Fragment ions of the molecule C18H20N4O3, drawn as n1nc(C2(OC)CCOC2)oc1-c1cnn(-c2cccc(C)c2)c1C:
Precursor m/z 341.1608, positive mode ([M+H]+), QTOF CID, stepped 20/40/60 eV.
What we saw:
strong (>30%): 182.072 239.094 341.161
medium (5-30%): 101.060 196.088 197.095 199.088 241.110 309.135
weak (<5%): 155.061 169.077
CCS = 185.1
